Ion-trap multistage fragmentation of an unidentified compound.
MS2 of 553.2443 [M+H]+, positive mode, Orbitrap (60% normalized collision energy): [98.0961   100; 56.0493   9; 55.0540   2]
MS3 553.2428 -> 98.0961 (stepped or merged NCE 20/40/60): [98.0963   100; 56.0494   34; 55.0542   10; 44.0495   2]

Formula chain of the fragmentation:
C32H33N4O5+ -(C26H21N3O5)-> C6H12N+
Formula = C32H32N4O5
Smiles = Cc1ccc(NC(=O)c2ccc3c(c2)OCCO3)cc1NC(=O)c1ccc2nc(OCCN3CCCC3)ccc2c1
